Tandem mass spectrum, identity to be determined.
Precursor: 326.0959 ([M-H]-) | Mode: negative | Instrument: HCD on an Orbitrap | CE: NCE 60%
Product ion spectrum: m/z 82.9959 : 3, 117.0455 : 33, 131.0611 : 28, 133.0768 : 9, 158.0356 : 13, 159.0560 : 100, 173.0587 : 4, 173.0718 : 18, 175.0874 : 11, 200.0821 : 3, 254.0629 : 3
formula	C17H17N3O2S
smiles	CC(=O)Nc1ccc(C2=NN(C(C)=O)C(c3cccs3)C2)cc1
